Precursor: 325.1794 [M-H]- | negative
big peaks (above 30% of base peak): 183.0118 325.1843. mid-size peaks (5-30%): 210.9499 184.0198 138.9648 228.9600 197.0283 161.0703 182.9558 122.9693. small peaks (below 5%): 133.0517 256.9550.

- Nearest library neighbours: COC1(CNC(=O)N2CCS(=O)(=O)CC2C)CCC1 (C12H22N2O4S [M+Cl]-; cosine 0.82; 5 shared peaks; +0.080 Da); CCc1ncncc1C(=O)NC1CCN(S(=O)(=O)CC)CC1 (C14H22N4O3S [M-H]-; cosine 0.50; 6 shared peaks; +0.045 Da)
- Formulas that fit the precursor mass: C14H23FN6O2 (+0.1 ppm), C9H24ClFN10 (+2.7 ppm), C11H24F2N6O3 (-3.4 ppm), C17H22N6O (+3.6 ppm); 16 CHNOPSFCl formulas within 5 ppm
- Neutral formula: C17H22N6O
- Proposed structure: Cc1nnc2ccc(NCC(c3ccco3)N3CCCCC3)nn12
- Instrument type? Orbitrap ID-X
- Which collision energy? NCE 20/60 merged
